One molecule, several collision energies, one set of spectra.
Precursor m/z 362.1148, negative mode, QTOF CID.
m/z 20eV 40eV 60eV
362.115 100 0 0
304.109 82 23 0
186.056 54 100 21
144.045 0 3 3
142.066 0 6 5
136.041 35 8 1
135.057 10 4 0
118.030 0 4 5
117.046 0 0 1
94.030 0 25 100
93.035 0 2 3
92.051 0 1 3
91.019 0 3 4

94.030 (C5H4NO-) becomes the base peak at high energy, while 362.115 (C20H16N3O4-) holds that role at low energy.
Precursor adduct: [M-H]-. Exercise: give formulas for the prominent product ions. 186.056 C11H8NO2-, 136.041 C7H6NO2-, 135.057 C7H7N2O-, 94.030 C5H4NO-. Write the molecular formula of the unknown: C20H17N3O4. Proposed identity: 4-{2-[3-(pyridin-2-yloxy)phenoxy]acetamido}benzamide. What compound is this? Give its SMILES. NC(=O)c1ccc(NC(=O)COc2cccc(Oc3ccccn3)c2)cc1.
